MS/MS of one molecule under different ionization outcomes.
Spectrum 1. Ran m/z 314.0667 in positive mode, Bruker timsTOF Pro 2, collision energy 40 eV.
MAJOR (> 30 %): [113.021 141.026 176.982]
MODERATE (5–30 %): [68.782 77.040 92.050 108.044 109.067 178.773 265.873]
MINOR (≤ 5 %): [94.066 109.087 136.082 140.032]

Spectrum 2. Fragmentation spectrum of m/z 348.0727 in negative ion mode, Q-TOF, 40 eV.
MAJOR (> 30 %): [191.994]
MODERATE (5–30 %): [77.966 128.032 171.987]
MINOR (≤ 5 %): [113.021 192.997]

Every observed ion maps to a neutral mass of 349.0806 from 314.0667 as [M+H-2H2O]+, 349.0800 from 348.0727 as [M-H]-.
formula: C14H17F2NO5S
fragments: from the [M+H-2H2O]+ precursor, 176.982 C6H3F2O2S+; 113.021 C6H3F2+; 109.087 C7H11N+; 108.044 C6H6NO+
name: 3-(2,3-difluorobenzenesulfonamido)-2-(oxan-4-yl)propanoic acid
smiles: O=C(O)C(CNS(=O)(=O)c1cccc(F)c1F)C1CCOCC1
